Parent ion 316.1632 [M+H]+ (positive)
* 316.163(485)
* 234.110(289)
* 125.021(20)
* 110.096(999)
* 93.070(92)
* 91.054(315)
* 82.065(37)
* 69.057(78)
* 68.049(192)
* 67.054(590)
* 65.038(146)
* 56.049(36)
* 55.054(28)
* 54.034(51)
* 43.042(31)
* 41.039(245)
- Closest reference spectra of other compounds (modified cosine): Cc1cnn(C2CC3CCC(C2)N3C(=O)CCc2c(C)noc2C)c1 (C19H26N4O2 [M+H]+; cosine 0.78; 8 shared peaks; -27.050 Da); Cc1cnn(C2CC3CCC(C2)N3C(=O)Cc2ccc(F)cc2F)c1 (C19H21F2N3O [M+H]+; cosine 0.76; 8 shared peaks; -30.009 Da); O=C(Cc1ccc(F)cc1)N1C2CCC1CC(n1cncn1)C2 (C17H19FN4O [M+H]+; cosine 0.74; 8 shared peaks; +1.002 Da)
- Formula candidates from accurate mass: C15H20F3N3O (+0.2 ppm), C17H24ClF2N (-1.9 ppm), C11H22N7O2P (-4.2 ppm); 15 CHNOPSFCl formulas within 5 ppm
- What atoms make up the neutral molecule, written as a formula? C15H20F3N3O
- Calculated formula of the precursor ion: C15H21F3N3O+
- What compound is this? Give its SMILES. Cc1cnn(C2CC3CCC(C2)N3C(=O)CCC(F)(F)F)c1
- Instrument: Orbitrap ID-X, MSn scans merged into one pseudo-MS2
- Which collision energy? NCE 20/30/40/60 merged
